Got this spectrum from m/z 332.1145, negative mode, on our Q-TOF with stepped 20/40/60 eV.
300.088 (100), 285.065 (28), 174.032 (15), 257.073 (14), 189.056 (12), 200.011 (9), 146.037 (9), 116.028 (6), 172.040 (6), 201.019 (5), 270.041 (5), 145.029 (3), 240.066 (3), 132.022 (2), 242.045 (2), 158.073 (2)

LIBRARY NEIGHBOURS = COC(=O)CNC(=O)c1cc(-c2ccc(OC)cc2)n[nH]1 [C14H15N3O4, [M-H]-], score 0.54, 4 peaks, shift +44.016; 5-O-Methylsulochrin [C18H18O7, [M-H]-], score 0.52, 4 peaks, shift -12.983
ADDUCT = [M-H]-
FORMULA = C17H19NO6
FRAGMENTS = 300.088 C16H14NO5-, 285.065 C15H11NO5-, 200.011 C11H4O4-, 189.056 C11H9O3-, 174.032 C10H6O3-
NEUTRAL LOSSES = CH4O (methanol) to 300.088
SMILES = COC(=O)C(C)(C)NC(=O)Cc1cc(=O)oc2cc(OC)ccc12
